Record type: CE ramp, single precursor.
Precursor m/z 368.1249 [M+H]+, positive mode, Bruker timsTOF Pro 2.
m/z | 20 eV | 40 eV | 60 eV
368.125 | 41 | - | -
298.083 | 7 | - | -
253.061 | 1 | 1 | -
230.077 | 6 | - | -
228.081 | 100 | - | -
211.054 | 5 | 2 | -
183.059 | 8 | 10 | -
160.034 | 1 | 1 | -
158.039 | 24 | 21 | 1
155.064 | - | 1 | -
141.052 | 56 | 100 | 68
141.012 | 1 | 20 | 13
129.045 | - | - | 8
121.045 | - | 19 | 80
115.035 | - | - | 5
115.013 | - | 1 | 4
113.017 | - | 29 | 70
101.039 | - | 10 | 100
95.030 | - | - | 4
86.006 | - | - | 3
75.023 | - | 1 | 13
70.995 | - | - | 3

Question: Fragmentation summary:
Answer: 158.039 C5H8N3OS+; 141.052 C8H7F2+; 121.045 C8H6F+; 113.017 C4H5N2S+; 101.039 C8H5+; 75.023 C6H3+
Question: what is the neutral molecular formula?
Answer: C17H19F2N3O2S
Question: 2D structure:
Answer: CC(C)C(=O)Nc1nc(CC(=O)NC(C)c2ccc(F)cc2F)cs1
